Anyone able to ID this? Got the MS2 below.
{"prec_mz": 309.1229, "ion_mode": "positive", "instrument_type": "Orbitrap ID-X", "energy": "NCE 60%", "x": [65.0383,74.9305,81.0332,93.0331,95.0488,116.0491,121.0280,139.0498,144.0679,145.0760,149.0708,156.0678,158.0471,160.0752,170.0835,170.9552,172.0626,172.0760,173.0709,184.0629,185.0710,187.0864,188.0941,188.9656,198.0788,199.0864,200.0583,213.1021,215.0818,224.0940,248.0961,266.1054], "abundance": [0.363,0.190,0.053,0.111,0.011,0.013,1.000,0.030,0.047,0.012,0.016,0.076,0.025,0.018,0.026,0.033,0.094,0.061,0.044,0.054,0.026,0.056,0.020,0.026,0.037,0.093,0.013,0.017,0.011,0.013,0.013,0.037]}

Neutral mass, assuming [M+H]+: 309.1229 - 1.0073 = 308.1156 Da.
22 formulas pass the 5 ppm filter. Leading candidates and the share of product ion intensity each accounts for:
C8H14F2N8O3 -0.2 ppm, 90%
C18H16N2O3 -1.5 ppm, 90%
C12H17N6O2P +1.8 ppm, 90%
Parsimony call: C18H16N2O3 (-1.5 ppm, RDBE 12) beats C8H14F2N8O3, which covers the fragments equally but needs more heteroatom kinds.
Reading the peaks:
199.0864 C12H11N2O+, loss of C6H6O2
187.0864 C11H11N2O+, loss of C7H6O2
184.0629 C11H8N2O+, loss of C7H9O2
172.0760 C11H10NO+, loss of C7H7NO2
172.0626 C10H8N2O+, loss of C8H9O2
156.0678 C10H8N2+, loss of C8H9O3
121.0280 C7H5O2+, loss of C11H12N2O
93.0331 C6H5O+, loss of C12H12N2O2
65.0383 C5H5+, loss of C13H12N2O3
Best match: COc1ccc(-n2ncc3c2CC(c2ccco2)CC3=O)cc1 [C18H16N2O3]
